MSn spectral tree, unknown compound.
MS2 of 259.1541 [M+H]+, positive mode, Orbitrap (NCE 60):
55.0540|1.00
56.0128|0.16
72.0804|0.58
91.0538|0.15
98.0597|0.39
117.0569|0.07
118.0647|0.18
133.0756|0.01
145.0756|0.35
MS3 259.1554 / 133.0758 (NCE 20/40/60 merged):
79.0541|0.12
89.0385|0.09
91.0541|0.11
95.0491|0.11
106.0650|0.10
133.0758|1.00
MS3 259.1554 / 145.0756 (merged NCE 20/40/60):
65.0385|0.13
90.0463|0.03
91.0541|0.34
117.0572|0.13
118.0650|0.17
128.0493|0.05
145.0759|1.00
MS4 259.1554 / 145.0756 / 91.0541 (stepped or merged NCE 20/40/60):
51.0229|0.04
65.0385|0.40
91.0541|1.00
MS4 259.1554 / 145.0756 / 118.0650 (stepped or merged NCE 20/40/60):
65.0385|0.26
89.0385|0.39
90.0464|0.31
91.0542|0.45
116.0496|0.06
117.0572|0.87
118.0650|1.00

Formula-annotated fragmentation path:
C14H19N4O+, minus C6H10N2O gives C8H9N2+
C14H19N4O+, minus C5H10N2O gives C9H9N2+, minus C2H2N2 gives C7H7+
C14H19N4O+, minus C5H10N2O gives C9H9N2+, minus CHN gives C8H8N+
Question: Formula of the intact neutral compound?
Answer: C14H18N4O
Question: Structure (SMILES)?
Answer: O=C(NCCc1ccc2cn[nH]c2c1)N1CCCC1
